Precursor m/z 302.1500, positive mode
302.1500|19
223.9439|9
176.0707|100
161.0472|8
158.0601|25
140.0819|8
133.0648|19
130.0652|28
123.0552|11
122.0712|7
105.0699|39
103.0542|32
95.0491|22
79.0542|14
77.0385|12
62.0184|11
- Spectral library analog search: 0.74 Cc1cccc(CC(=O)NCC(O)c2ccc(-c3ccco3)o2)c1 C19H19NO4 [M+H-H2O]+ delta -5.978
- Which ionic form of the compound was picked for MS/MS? [M+H]+
- Which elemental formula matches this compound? C16H19N3O3
- Which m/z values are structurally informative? 77.0385 = phenyl
- In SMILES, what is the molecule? CCc1onc(C)c1NC(=O)N1CCc2ccc(O)cc2C1
- MS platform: Orbitrap ID-X, MSn scans merged into one pseudo-MS2
- Collision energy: stepped or merged NCE 15/20/40/60
